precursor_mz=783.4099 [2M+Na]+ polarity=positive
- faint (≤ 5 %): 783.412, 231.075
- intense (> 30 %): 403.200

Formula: C23H28N2O3
Smiles: O=C(c1coc(C2CCOCC2)n1)N1CC2(CCCCC2)C1c1ccccc1
Instrument: Bruker timsTOF Pro 2
Collision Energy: 20/40/60 eV combined
Ccs: 287.9
